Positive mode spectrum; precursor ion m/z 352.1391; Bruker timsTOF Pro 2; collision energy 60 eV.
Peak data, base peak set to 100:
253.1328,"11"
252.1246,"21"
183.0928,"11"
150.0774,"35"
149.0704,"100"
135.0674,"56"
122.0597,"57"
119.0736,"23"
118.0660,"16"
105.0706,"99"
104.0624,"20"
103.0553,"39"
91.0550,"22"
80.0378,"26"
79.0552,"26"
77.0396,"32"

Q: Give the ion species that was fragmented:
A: [M+H]+
Q: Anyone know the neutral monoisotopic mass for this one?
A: 351.1307
Q: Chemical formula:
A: C16H16F3N5O
Q: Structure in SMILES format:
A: Cc1nc2ccc(NCc3cccc(COCC(F)(F)F)c3)nn2n1
Q: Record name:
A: 2-methyl-N-({3-[(2,2,2-trifluoroethoxy)methyl]phenyl}methyl)-[1,2,4]triazolo[1,5-b]pyridazin-6-amine
